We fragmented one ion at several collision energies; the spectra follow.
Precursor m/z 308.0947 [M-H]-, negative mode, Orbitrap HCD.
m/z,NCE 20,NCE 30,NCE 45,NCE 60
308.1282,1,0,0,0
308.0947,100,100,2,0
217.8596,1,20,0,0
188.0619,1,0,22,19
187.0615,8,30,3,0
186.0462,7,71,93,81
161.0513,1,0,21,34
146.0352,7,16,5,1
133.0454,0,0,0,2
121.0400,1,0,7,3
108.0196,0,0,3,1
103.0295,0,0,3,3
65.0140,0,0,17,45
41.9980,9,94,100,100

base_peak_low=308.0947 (C16H11FN5O-); base_peak_high=41.9980 (CNO-)
For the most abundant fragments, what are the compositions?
188.0619 C10H7FN3-, 186.0462 C10H5FN3-, 161.0513 C9H6FN2-, 146.0352 C7H4N3O-, 65.0140 C3HN2-, 41.9980 CNO-
Which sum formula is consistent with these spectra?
C16H12FN5O
Propose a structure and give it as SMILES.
O=C(NN=Cc1cn[nH]c1-c1ccc(F)cc1)c1ccncc1
Can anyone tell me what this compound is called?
N'-{[3-(4-fluorophenyl)-1H-pyrazol-4-yl]methylene}isonicotinohydrazide
